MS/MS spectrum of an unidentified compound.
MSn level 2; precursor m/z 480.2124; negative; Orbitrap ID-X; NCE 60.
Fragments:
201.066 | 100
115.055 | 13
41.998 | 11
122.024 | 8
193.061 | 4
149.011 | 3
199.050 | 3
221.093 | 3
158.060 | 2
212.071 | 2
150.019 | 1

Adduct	[M-H]-
Neutral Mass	481.2213
Precursor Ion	C26H30N3O6-
Fragments	201.066 C11H9N2O2-, 193.061 C9H9N2O3-, 122.024 C6H4NO2-, 115.055 C9H7-, 41.998 CNO-
Diagnostic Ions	41.998 = cyanate
Formula	C26H31N3O6
Rdbe	13
Class	Carboxylic acids and derivatives / Amino acids, peptides, and analogues
Groups	amide; carbamate; benzene ring
Smiles	N(C(=O)C1Cc2ccccc2CN1C(=O)OC(C)(C)C)C(C)C(=O)Nc1ccc2c(c1)OCCO2
